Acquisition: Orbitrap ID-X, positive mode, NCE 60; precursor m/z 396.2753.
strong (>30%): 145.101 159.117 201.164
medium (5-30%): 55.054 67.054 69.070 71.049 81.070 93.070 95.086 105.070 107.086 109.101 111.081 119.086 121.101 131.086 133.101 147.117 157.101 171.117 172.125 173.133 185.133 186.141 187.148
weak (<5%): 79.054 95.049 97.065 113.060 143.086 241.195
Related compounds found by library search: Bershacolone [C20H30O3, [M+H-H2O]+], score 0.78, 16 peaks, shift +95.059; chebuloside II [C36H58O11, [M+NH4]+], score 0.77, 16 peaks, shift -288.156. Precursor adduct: [M+NH4]+. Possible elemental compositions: C23H38S2 (0.0 ppm), C23H30N4O (-1.3 ppm), C18H30F4N4 (+2.2 ppm), C22H34O5 (+2.2 ppm), C10H29F3N10O2 (-3.3 ppm); 16 CHNOPSFCl formulas within 5 ppm. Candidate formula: C22H34O5. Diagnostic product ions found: 69.070 = prenyl cation. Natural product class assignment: Terpenoids > Diterpenoids. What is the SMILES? CC(=O)OCC1=CCC2C(C)(C)CCCC2(C)C12CCC(C)(CC(=O)O)O2. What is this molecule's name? 17-Acetoxygrindelic acid.
